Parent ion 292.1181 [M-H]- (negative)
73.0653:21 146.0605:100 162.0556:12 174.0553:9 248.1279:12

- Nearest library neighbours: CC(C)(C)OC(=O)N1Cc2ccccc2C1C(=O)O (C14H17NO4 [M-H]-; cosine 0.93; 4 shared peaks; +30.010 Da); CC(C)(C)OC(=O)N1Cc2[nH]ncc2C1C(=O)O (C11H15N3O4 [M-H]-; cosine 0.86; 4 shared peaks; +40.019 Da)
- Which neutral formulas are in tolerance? C10H19F4NO4 (+1.2 ppm), C16H20FNOS (+1.4 ppm), C8H16FN7O4 (+2.0 ppm), C15H19NO5 (-3.2 ppm); 9 CHNOPSFCl formulas within 5 ppm
- Best-fit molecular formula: C15H19NO5
- Note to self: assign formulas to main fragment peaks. 248.1279 C14H18NO3-; 174.0553 C10H8NO2-; 162.0556 C9H8NO2-; 146.0605 C9H8NO-; 73.0653 C4H9O-
- Proposed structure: c1c(O)ccc2c1CCN(C(=O)OC(C)(C)C)C2C(=O)O
- MS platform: Orbitrap ID-X
- Collision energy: NCE 20
